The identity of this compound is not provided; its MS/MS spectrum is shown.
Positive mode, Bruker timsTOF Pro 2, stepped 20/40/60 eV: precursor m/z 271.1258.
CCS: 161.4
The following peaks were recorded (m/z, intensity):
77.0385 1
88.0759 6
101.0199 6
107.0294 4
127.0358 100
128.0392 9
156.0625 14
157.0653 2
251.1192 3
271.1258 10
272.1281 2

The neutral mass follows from [M+H]+ as 271.1258 - 1.0073 = 270.1185 Da.
Of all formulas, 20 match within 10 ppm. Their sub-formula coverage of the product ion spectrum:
C8H22N4O2S2 +0.4 ppm, 81%
C8H14N8O3 -1.3 ppm, 82%
C13H16F2N2O2 +2.0 ppm, 97%
The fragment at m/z 107.0294 argues against C8H14N8O3, since only C13H16F2N2O2 gives a fit, namely C7H4F+.
Taking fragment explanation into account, C13H16F2N2O2 ranks highest (+2.0 ppm; RDBE 6).
What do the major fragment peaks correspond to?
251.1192 C13H16FN2O2+, loss of hydrogen fluoride (FH)
156.0625 C8H8F2N+, loss of C5H9NO2
127.0358 C7H5F2+, loss of C6H12N2O2
107.0294 C7H4F+, loss of C6H13FN2O2
88.0759 C4H10NO+, loss of C9H7F2NO
Possible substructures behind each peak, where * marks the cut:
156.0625 *CNCc1ccc(F)cc1F
127.0358 *Cc1ccc(F)cc1F
88.0759 *N1CCOCC1
Result: 2-{[(2,4-difluorophenyl)methyl]amino}-1-(morpholin-4-yl)ethan-1-one | C13H16F2N2O2 | O=C(CNCc1ccc(F)cc1F)N1CCOCC1
